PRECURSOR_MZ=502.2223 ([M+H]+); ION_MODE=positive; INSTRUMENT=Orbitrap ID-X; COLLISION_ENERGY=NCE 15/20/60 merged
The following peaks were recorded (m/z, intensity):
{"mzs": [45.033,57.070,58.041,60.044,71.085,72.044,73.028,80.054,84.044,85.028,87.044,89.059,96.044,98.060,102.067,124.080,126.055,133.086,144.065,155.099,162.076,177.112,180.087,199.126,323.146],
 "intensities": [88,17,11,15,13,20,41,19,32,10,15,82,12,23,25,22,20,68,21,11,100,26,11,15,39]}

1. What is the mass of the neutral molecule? 501.2170
2. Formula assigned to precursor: C18H36N3O13+
3. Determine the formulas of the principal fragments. 323.146 C12H23N2O8+; 177.112 C8H17O4+; 162.076 C6H12NO4+; 133.086 C6H13O3+; 89.059 C4H9O2+; 84.044 C4H6NO+; 73.028 C3H5O2+; 45.033 C2H5O+
4. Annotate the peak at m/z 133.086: C6H13O3+
5. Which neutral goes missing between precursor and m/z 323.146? C6H13NO5
6. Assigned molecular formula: C18H35N3O13
7. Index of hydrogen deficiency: 3
8. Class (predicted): Carbohydrates and carbohydrate conjugates
9. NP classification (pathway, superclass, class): Carbohydrates / Polyols / Amino cyclitols
10. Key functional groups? alcohol; primary amine; glycoside
11. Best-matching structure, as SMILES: NC1C(OC2C(CO)OC(OC3C(CO)OC(O)C(N)C3O)C(N)C2O)OC(CO)C(O)C1O
12. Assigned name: D-Glucosaminide
13. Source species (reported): Mycosphaerella pinodes
